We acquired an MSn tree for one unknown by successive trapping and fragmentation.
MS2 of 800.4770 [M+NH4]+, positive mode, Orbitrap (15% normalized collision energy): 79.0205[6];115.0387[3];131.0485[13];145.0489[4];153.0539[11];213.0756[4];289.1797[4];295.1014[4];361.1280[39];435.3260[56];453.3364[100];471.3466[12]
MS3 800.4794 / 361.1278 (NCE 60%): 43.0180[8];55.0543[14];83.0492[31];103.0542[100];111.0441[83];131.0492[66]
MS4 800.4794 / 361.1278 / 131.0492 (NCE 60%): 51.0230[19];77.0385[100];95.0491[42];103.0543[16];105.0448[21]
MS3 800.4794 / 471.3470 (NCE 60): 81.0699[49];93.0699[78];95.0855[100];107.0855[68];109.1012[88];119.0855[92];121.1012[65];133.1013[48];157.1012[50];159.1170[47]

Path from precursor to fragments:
C41H70NO14+, minus C11H23NO10 gives C30H47O4+
Anyone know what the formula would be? C41H66O14. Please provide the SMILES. CC(=CCCC(C)C1CC(O)C2(C)C3CCC4C(C)(C)C(OC5OCC(O)C(O)C5OC5OC(CO)C(O)C(O)C5O)CCC45CC35CC(O)C12C)C(=O)O.
